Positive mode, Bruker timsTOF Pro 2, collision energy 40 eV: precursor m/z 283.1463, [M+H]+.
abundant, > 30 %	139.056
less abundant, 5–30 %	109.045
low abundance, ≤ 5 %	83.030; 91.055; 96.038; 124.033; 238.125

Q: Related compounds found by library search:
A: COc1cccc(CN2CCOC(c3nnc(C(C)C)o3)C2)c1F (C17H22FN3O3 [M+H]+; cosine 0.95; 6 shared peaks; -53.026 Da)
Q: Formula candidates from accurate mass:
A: C11H20F2N2O4 (-0.3 ppm), C14H19FN2O3 (+3.7 ppm), C14H22N2O2S (-4.2 ppm); 23 CHNOPSFCl formulas within 10 ppm
Q: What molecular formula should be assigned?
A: C14H19FN2O3
Q: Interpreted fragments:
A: 139.056 C8H8FO+; 124.033 C7H5FO+; 109.045 C7H6F+; 96.038 C6H5F+
Q: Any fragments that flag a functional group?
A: 109.045 = fluorobenzyl
Q: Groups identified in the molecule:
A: amide; methoxy; tertiary amine; benzene ring; morpholine; aryl fluoride
Q: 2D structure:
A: COc1cccc(CN2CCOC(C)C2C(N)=O)c1F
